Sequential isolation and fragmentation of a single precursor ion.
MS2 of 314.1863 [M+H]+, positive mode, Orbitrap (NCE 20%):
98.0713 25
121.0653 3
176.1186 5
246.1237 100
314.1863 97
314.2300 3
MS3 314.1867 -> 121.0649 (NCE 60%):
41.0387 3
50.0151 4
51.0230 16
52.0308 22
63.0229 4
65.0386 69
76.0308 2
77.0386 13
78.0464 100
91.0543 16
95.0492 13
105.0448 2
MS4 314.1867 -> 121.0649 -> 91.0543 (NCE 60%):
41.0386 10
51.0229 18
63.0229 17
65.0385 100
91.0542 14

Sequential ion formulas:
C18H24N3O2+ -(C10H15N3O)-> C8H9O+ -(CH2O)-> C7H7+
FORMULA: C18H23N3O2
SMILES: COc1cccc(CC(=O)Nc2cnn(C3CCCC3)c2C)c1
